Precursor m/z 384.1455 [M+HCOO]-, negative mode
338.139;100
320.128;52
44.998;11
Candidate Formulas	C20H21NO4 (+0.7 ppm), C13H21N7O2S (-1.3 ppm), C13H27ClN3O3P (-1.6 ppm), C17H22FNO5 (-2.7 ppm); 21 CHNOPSFCl formulas within 5 ppm
Formula	C20H21NO4
Fragments	338.139 C20H20NO4-, 320.128 C20H18NO3-, 44.998 CHO2-
Rdbe	11
Smiles	COC(=O)c1ccc(C(=O)NCC2(O)CCc3ccccc3C2)cc1
Instrument	Orbitrap ID-X
Collision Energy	NCE 20
